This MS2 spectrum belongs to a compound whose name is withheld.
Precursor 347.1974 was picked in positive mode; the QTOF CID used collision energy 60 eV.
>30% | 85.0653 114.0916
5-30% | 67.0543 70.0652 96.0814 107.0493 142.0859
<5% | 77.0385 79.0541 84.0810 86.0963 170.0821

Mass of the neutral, [M+H]+ basis: 347.1974 - 1.0073 = 346.1901 Da
Exam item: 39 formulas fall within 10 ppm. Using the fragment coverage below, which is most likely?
C12H26N8O2S +0.5 ppm, 100%
C16H27FN2O5 -0.8 ppm, 100%
C19H26N2O4 +2.5 ppm, 100%
C17H23FN6O -4.7 ppm, 100%
C14H27ClN6O2 +5.0 ppm, 100%
Equal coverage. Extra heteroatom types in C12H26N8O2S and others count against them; C19H26N2O4 stands (+2.5 ppm, RDBE 8).
Proposed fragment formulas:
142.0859 C7H12NO2+, loss of C12H15NO2
114.0916 C6H12NO+, loss of C13H15NO3
107.0493 C7H7O+, loss of C12H20N2O3
96.0814 C6H10N+, loss of C13H17NO4
85.0653 C5H9O+, loss of C14H18N2O3
70.0652 C4H8N+, loss of C15H19NO4
67.0543 C5H7+, loss of C14H20N2O4
Substructures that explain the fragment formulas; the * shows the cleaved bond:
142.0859 *CN1CCCCC(O)C1=O
107.0493 *Cc1ccccc1O*
85.0653 *CCCCC(*)O
The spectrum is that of 1-[2-(2,2-dimethyl-2,3,4,5-tetrahydro-1,4-benzoxazepin-4-yl)-2-oxoethyl]-3-hydroxyazepan-2-one, C19H26N2O4, SMILES CC1(C)CN(C(=O)CN2CCCCC(O)C2=O)Cc2ccccc2O1.
